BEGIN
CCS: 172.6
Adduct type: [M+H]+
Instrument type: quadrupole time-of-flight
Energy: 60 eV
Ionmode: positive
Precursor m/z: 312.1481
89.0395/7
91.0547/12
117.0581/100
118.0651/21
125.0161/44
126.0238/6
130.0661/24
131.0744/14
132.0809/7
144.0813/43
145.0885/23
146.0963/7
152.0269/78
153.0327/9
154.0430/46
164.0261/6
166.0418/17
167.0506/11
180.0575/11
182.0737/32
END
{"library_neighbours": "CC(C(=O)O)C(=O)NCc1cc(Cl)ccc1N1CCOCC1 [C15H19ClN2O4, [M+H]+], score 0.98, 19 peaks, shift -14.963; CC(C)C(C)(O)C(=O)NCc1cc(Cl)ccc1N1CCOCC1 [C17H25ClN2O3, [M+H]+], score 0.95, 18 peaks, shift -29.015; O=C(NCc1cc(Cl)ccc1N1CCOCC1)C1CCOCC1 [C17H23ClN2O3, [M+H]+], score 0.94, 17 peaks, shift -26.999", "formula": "C15H22ClN3O2", "smiles": "CN(C)CC(=O)NCc1cc(Cl)ccc1N1CCOCC1"}
